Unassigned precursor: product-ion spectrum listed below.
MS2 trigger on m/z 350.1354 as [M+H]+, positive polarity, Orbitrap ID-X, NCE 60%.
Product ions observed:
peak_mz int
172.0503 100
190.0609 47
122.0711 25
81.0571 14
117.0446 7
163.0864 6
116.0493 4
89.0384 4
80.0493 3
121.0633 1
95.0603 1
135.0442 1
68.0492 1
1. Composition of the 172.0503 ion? C9H6N3O+
2. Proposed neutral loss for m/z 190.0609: C8H8N4
3. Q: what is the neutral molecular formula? C17H15N7O2
4. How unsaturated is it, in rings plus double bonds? 14
5. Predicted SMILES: Cn1cccc1-c1noc(CNC(=O)c2cnn(-c3ccccc3)n2)n1
